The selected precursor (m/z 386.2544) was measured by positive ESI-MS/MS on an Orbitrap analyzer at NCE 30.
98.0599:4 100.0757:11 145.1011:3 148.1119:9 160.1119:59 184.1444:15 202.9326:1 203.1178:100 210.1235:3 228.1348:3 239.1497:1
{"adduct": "[M+H]+", "candidate_formulas": "C18H35ClF3N3 (-0.1 ppm), C21H31N5O2 (-1.7 ppm), C14H36N5O5P (+4.5 ppm); 18 CHNOPSFCl formulas within 5 ppm", "formula": "C21H31N5O2", "smiles": "O=C(NCc1ccccc1N1CCCC1)N1CCN(C(=O)N2CCCC2)CC1"}
